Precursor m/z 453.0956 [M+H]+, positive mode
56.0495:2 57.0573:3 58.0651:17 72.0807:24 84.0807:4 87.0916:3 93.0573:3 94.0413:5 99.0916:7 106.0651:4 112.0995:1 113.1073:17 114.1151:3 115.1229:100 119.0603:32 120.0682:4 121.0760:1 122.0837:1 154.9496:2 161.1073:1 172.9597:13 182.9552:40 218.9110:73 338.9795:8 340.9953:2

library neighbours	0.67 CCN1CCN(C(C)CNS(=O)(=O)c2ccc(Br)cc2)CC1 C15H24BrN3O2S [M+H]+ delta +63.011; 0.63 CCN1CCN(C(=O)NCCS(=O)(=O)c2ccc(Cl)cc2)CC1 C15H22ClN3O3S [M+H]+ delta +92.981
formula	C19H25BrN4O2S
fragments	338.9795 C13H12BrN2O2S+, 218.9110 C6H4BrO2S+, 119.0603 C7H7N2+, 115.1229 C6H15N2+, 113.1073 C6H13N2+, 99.0916 C5H11N2+, 72.0807 C4H10N+, 58.0651 C3H8N+
smiles	CCN1CCN(C(CNS(=O)(=O)c2ccc(Br)cc2)c2cccnc2)CC1
instrument	Orbitrap ID-X
collision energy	NCE 45%
